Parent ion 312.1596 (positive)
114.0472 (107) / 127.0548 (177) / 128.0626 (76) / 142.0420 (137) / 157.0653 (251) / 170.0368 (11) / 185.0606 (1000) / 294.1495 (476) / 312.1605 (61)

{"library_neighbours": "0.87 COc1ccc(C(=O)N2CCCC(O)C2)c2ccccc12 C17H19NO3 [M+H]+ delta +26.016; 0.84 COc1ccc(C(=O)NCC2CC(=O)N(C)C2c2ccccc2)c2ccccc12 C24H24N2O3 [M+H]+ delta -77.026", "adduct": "[M+H]+", "formula": "C19H21NO3", "fragments": "294.1495 C19H20NO2+; 185.0606 C12H9O2+; 157.0653 C11H9O+; 142.0420 C10H6O+; 127.0548 C10H7+", "name": "3-cyclopropyl-1-(4-methoxynaphthalene-1-carbonyl)pyrrolidin-3-ol", "smiles": "COc1ccc(C(=O)N2CCC(O)(C3CC3)C2)c2ccccc12", "instrument": "Bruker timsTOF Pro 2", "collision_energy": "stepped 20/40/60 eV", "ccs": "175.2"}
